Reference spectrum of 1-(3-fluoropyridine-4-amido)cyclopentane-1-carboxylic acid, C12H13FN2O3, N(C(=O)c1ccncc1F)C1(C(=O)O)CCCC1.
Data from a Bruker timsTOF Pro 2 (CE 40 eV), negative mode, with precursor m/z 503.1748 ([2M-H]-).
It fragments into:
strong (>30%): 251.084 [C12H12FN2O3-]
medium (5-30%): 187.089
weak (<5%): 119.028 159.056 [C9H7N2O-] 231.077 [C12H11N2O3-]
